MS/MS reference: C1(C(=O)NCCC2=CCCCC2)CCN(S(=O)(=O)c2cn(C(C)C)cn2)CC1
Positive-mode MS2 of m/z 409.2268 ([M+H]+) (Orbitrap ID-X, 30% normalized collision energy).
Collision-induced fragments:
mz | Rel. Int.
:--- | :---
409.226 | 336
301.133 | 324
284.106 | 1000
256.111 | 408
202.064 | 52
111.091 | 78
109.101 | 91
67.054 | 58
